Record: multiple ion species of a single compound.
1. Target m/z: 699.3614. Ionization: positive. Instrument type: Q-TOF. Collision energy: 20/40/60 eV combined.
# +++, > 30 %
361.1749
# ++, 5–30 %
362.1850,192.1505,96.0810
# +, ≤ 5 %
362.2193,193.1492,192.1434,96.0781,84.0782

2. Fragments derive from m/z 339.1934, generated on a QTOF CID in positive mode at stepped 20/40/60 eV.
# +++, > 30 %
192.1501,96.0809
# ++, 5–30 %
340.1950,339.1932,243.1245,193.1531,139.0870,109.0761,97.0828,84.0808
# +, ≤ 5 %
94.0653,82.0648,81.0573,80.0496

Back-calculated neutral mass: 338.1861 from 699.3614 as [2M+Na]+; 338.1861 from 339.1934 as [M+H]+.
Write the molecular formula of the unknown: C18H22N6O. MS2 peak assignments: from the [M+H]+ precursor, 243.1245 C13H15N4O+, 192.1501 C11H18N3+, 109.0761 C6H9N2+, 96.0809 C6H10N+, 84.0808 C5H10N+. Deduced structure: Cc1cc(C)n(CC2CCCN2Cc2nc(-c3ccccn3)no2)n1. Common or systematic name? 2-[5-({2-[(3,5-dimethyl-1H-pyrazol-1-yl)methyl]pyrrolidin-1-yl}methyl)-1,2,4-oxadiazol-3-yl]pyridine.
